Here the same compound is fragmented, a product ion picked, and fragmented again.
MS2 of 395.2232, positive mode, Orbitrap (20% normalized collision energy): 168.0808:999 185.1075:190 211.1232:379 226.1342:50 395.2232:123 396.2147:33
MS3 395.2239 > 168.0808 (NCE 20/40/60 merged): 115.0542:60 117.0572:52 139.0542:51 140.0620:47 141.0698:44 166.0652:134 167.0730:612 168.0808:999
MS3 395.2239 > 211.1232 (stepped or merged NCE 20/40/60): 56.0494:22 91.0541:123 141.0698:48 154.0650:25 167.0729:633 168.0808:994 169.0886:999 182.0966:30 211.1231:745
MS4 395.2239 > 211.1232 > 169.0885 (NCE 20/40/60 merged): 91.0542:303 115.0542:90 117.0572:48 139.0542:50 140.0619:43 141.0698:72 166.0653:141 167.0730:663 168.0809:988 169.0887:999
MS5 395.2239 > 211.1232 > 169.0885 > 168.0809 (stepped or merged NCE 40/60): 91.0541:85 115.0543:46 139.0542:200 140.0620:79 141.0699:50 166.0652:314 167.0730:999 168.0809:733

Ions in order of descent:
C26H27N4+ -(C14H17N3)-> C12H10N+
C26H27N4+ -(C12H12N2)-> C14H15N2+ -(C2H4N)-> C12H11N+ -(H)-> C12H10N+
{"adduct": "[M+H]+", "formula": "C26H26N4", "smiles": "c1ccc(-c2ccc(CNCCNCc3ccc(-c4ccccn4)cc3)cc2)nc1"}
